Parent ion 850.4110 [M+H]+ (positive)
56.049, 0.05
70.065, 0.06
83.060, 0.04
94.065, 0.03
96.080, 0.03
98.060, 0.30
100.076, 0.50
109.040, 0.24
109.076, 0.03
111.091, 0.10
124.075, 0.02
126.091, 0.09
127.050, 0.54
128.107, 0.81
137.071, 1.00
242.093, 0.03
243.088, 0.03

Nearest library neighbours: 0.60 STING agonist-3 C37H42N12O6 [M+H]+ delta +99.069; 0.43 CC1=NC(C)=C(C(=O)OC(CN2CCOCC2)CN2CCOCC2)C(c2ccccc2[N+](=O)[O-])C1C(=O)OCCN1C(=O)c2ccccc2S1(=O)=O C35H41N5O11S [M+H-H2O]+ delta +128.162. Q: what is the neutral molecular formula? C42H51N13O7. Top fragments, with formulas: 137.071 C7H9N2O+, 128.107 C7H14NO+, 100.076 C5H10NO+. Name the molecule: diABZI STING agonist-1. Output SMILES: CCn1nc(C)cc1C(=O)Nc1nc2cc(C(N)=O)cc(OC)c2n1CC=CCn1c(NC(=O)c2cc(C)nn2CC)nc2cc(C(N)=O)cc(OCCCN3CCOCC3)c21. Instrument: Orbitrap ID-X. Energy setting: 60% (normalized).
